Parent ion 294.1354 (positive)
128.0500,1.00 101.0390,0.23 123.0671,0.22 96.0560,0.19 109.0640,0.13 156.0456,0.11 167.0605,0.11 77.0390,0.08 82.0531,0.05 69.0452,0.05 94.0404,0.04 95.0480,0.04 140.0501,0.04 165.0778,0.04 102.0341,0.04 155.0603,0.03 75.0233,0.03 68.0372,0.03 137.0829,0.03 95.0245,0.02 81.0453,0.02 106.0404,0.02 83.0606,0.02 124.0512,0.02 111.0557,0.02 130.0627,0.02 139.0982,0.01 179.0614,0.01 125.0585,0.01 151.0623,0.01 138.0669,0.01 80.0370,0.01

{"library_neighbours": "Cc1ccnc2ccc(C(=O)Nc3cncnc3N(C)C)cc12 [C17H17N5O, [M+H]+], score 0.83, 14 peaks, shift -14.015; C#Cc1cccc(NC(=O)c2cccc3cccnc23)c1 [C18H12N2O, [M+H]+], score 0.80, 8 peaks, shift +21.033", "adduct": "[M+H]+", "candidate_formulas": "C16H15N5O (+1.6 ppm), C13H16FN5O2 (-2.3 ppm), C8H19F4N5S (-5.5 ppm), C15H19NO5 (+6.1 ppm), C11H21FN3O3P (-8.0 ppm); 22 CHNOPSFCl formulas within 10 ppm", "formula": "C16H15N5O", "fragments": "128.0500 C9H6N+, 123.0671 C5H7N4+, 96.0560 C4H6N3+", "diagnostic_ions": "77.0390 = phenyl", "smiles": "N(C)(C)c1ncncc1NC(=O)c1ccc2ncccc2c1", "instrument": "Bruker timsTOF Pro 2", "collision_energy": "60 eV", "ccs": "173.5"}
